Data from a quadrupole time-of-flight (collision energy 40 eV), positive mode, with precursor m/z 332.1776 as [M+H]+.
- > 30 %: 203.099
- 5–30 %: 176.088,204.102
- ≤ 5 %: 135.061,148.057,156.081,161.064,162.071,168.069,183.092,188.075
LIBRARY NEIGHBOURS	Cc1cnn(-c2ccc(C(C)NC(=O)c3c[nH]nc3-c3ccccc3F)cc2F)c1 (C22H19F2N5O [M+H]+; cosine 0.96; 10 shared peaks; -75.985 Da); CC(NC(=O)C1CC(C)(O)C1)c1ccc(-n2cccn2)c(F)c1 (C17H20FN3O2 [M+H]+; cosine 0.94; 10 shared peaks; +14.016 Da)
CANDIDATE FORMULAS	C9H24F2N7O2P (+1.8 ppm), C18H22FN3O2 (+2.2 ppm), C15H26ClF4N (+4.0 ppm), C13H23ClFN7 (+4.8 ppm), C16H30NO2PS (-9.6 ppm); 36 CHNOPSFCl formulas within 10 ppm
FORMULA	C18H22FN3O2
FRAGMENTS	203.099 C12H12FN2+, 188.075 C11H9FN2+, 183.092 C12H11N2+, 176.088 C11H11FN+, 162.071 C10H9FN+, 161.064 C10H8FN+, 148.057 C9H7FN+
GROUPS	amide; benzene ring; pyrazole; aryl fluoride
SMILES	Cc1cnn(-c2ccc(C(C)NC(=O)C3CCOCC3)cc2F)c1
